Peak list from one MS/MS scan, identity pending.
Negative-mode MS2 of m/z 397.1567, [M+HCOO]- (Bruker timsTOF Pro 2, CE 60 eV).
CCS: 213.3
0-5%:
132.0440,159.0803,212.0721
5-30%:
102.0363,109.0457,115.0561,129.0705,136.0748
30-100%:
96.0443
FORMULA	C21H21FN2O2
RDBE	12
SMILES	NCc1cc(C(=O)NC(CCc2cccc(F)c2)c2ccccc2)co1
